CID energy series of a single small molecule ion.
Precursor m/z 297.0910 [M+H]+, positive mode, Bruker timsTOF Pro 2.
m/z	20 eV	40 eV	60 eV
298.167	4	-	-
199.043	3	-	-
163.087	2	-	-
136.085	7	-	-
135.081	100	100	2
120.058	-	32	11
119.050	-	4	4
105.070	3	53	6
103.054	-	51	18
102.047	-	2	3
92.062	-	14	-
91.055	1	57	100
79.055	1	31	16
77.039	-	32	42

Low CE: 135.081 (C9H11O+) most intense. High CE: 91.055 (C7H7+) most intense.
{"formula": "C13H16N2O4S", "smiles": "COc1c(C)cc(C)cc1S(=O)(=O)Nc1cnoc1C"}
